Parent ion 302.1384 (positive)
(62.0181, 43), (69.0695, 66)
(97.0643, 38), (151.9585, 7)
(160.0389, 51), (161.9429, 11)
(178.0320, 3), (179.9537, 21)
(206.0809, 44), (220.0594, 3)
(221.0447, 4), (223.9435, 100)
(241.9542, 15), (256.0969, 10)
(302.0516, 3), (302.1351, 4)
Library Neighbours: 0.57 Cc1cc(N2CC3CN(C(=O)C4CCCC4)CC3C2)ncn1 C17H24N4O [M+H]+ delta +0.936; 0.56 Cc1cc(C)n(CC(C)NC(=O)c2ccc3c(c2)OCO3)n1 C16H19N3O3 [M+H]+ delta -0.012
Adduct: [M+H]+
Candidate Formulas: C17H19NO4 (-0.9 ppm), C18H20FNS (+3.6 ppm), C12H22F3NO2S (-4.0 ppm), C8H18F3N7S (+4.9 ppm); 18 CHNOPSFCl formulas within 5 ppm
Formula: C17H19NO4
Instrument: Orbitrap ID-X
Collision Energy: NCE 20%
